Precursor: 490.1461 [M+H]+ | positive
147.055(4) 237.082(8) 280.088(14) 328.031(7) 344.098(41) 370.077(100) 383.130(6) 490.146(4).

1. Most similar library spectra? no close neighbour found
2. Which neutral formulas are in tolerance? C17H27Cl2F6N3O2 (+0.8 ppm), C23H27N3O5S2 (-0.8 ppm), C23H22ClF2N5O3 (+1.8 ppm), C14H26F6N5O3PS (-2.0 ppm), C13H30Cl2FN5O9 (-3.3 ppm); 178 CHNOPSFCl formulas within 5 ppm
3. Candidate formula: C23H27N3O5S2
4. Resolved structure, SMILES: CCCS(=O)(=O)c1c(S(=O)(=O)CCC)c2c(C)cccn2c1C(=O)NN=Cc1ccccc1
5. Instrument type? Orbitrap ID-X
6. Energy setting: 15% (normalized)
